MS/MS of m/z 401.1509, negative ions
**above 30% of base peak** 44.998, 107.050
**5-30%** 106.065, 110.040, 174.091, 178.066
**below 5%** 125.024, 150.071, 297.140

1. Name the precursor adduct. [M+HCOO]-
2. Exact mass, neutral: 356.1536
3. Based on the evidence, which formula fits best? C20H21FN2O3
4. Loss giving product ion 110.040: C15H17NO5
5. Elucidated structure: Cc1ccc(OCC(=O)NCC2CC(=O)N(c3ccc(F)cc3)C2)cc1
6. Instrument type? Orbitrap ID-X
7. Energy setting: NCE 60
